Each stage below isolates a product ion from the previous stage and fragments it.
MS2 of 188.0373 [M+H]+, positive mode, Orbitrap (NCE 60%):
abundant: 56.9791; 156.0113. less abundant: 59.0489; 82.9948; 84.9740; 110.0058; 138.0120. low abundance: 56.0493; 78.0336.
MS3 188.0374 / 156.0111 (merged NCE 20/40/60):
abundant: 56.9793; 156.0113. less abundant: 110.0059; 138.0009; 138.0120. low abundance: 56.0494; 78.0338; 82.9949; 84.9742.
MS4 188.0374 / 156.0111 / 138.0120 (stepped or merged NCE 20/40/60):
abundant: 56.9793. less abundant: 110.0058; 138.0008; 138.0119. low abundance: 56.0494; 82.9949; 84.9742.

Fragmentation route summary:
C7H10NO3S+, minus CH4O gives C6H6NO2S+
formula	C7H9NO3S
smiles	c1(C(=O)O)csc(C(C)OC)n1
